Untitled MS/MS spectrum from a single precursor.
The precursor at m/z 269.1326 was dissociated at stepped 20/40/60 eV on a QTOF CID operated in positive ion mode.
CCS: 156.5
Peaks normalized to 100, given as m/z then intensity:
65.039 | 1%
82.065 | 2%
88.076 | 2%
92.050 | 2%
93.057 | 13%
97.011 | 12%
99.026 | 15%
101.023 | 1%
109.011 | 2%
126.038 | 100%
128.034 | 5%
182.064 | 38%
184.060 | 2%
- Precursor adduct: [M+H]+
- Molecular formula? C13H20N2O2S
- SMILES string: CCC(=O)NCC(c1cccs1)N1CCOCC1
